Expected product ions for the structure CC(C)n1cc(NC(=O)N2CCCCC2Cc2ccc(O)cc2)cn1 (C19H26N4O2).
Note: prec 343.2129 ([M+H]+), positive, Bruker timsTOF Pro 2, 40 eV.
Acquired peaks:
strong (>30%): 110.0356 107.0498
medium (5-30%): 152.0824 192.1387 218.1183 133.0656
weak (<5%): 190.1239 84.0817
